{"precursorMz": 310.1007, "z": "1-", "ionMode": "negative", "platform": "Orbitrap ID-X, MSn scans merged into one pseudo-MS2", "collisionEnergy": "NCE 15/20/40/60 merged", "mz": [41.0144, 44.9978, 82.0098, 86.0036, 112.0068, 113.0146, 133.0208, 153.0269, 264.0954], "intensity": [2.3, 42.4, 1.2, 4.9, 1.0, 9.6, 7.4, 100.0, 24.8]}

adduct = [M+HCOO]-
formula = C13H13F2N3O
precursor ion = C14H14F2N3O3-
fragments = 264.0954 C13H12F2N3O-; 153.0269 C7H3F2N2-; 113.0146 C7HN2-
groups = amide, benzene ring, imidazole, aryl fluoride
smiles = O=C(CCn1cnc2cc(F)c(F)cc21)NC1CC1
